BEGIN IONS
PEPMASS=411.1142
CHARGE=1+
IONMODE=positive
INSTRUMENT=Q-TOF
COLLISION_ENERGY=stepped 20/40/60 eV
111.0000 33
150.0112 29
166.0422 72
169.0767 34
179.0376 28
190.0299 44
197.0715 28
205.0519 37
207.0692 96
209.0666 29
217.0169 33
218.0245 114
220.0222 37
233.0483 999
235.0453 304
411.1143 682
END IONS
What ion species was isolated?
[M+H]+
What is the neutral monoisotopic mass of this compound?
410.1058
Precursor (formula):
C20H17ClFN6O+
Propose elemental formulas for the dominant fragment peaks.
233.0483 C12H10ClN2O+, 205.0519 C9H6FN4O+, 111.0000 C6H4Cl+
Interpret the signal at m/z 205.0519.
C9H6FN4O+
Neutral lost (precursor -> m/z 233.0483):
C8H7FN4
Anyone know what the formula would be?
C20H16ClFN6O
Rings/DBs:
15
Functional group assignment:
amide, benzene ring, pyrazole, aryl fluoride, aryl chloride
Suggested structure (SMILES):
CCc1c(C(=O)Nc2cc(-c3nc[nH]n3)ccc2F)cnn1-c1cccc(Cl)c1
